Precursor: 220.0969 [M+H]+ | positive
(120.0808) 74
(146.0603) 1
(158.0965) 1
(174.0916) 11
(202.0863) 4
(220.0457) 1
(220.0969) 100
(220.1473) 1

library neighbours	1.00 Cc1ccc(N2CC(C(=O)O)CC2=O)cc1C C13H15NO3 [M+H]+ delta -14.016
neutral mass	219.0895
formula	C12H13NO3
fragments	202.0863 C12H12NO2+; 174.0916 C11H12NO+; 120.0808 C8H10N+
rdbe	7
smiles	Cc1cccc(N2CC(C(=O)O)CC2=O)c1
instrument	Orbitrap ID-X
collision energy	NCE 20
